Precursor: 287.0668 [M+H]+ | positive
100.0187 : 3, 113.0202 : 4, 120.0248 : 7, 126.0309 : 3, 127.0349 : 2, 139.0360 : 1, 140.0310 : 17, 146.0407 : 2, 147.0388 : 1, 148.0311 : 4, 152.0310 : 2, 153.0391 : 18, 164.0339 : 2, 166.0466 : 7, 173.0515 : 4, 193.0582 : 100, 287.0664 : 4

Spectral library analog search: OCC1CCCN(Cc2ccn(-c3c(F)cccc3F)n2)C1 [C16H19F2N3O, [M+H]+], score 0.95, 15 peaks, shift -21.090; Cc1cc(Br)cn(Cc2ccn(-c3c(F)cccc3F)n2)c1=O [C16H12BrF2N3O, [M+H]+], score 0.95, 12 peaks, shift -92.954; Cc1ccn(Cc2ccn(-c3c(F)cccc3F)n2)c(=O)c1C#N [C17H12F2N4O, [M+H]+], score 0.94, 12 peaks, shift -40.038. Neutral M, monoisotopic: 286.0588. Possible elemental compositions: C12H12F2N2O2S (+2.7 ppm), C15H11FN2OS (+6.7 ppm), C13H13F2O3P (+8.7 ppm); 46 CHNOPSFCl formulas within 10 ppm. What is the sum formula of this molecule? C12H12F2N2O2S. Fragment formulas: 193.0582 C10H7F2N2+; 173.0515 C10H6FN2+; 113.0202 C6H3F2+. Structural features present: sulfone, benzene ring, pyrazole, aryl fluoride. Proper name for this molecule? 1-(2,6-difluorophenyl)-3-[(ethanesulfonyl)methyl]-1H-pyrazole. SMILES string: CCS(=O)(=O)Cc1ccn(-c2c(F)cccc2F)n1. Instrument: Bruker timsTOF Pro 2. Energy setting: stepped 20/40/60 eV. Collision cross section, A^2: 157.0.
